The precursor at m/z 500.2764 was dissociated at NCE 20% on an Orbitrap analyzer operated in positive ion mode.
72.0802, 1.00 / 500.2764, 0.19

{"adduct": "[M+H]+", "candidate_formulas": "C27H43ClFNO2S (+0.8 ppm), C28H33N7O2 (-0.9 ppm), C22H44Cl2FN5S (+2.5 ppm), C15H37F4N9O3S (+3.0 ppm), C27H38ClN5O2 (-4.6 ppm); 76 CHNOPSFCl formulas within 5 ppm", "formula": "C28H33N7O2", "precursor_ion": "C28H34N7O2+", "fragments": "72.0802 C4H10N+", "class": "Organoheterocyclic compounds > Indoles and derivatives > N-alkylindoles", "smiles": "C=CC(=O)Nc1cc(Nc2nccc(-c3cn(C)c4ccccc34)n2)c(OC)cc1N(C)CCN(C)C", "name": "osimertinib"}
